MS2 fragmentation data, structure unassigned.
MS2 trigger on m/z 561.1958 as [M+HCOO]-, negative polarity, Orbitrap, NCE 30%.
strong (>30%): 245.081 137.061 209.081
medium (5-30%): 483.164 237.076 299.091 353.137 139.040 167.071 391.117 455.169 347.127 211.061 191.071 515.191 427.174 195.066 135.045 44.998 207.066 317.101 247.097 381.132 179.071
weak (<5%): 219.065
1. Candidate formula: C27H32O10
2. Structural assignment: COC(=O)C(O)C1C2(C)CC3(O)C(C(=O)C2O)C24OC25CC(=O)OC(c2ccoc2)C5(C)CCC4C13C
